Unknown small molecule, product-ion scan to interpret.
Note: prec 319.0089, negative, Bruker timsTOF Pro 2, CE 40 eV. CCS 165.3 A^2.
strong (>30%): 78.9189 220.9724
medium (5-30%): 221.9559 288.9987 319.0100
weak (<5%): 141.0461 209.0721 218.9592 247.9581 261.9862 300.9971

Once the [M-H]- adduct is accounted for, M = 319.0089 + 1.0073 = 320.0162 Da.
Elemental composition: C14H13BrN2O2, +0.4 ppm, RDBE 9.
Here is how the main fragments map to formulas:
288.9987 C13H10BrN2O-, loss of formaldehyde (CH2O)
220.9724 C9H6BrN2-, loss of C5H6O2
141.0461 C9H5N2-, loss of C5H7BrO2
78.9189 Br-, loss of C14H12N2O2; bromide
Fragment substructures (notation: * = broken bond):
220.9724 *Nc1nccc2cc(Br)ccc12
141.0461 *Nc1nccc2cc(*)ccc12
We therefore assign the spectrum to O=C(Nc1nccc2cc(Br)ccc12)C1CCOC1, a compound of formula C14H13BrN2O2.
